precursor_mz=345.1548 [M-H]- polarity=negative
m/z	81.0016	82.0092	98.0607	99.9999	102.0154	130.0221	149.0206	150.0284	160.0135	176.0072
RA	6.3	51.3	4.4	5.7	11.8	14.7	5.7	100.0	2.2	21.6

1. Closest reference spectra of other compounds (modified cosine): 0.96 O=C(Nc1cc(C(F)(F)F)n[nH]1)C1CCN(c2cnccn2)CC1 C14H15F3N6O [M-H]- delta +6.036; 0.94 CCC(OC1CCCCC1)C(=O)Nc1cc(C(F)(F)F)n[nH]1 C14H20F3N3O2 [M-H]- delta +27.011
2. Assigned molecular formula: C15H21F3N4O2
3. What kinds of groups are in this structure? amide, lactam, pyrazole, trifluoromethyl
4. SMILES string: CC(C)CC(C(=O)Nc1cc(C(F)(F)F)n[nH]1)N1CCCCC1=O
5. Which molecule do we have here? 4-methyl-2-(2-oxopiperidin-1-yl)-N-[3-(trifluoromethyl)-1H-pyrazol-5-yl]pentanamide
6. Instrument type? Bruker timsTOF Pro 2
7. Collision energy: 60 eV
8. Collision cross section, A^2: 181.7
